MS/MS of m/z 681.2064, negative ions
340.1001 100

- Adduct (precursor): [2M-H]-
- What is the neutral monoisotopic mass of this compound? 341.1063
- Which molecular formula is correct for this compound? C19H16FNO4
- Give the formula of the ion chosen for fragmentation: C38H31F2N2O8-
- MS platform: Bruker timsTOF Pro 2
- Collision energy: 20 eV
- CCS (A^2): 241.4
